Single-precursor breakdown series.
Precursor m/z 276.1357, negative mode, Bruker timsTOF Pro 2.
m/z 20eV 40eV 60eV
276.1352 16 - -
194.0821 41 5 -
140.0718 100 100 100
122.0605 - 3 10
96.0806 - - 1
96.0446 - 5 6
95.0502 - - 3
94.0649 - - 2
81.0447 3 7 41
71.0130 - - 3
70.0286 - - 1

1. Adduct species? [M-H]-
2. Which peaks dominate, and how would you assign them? 194.0821 C10H12NO3-; 140.0718 C7H10NO2-; 81.0447 C4H5N2-
3. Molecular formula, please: C14H19N3O3
4. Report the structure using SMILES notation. Cc1cnn(CCC(=O)N2C3CCC2C(C(=O)O)C3)c1
5. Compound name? 7-[3-(4-methyl-1H-pyrazol-1-yl)propanoyl]-7-azabicyclo[2.2.1]heptane-2-carboxylic acid
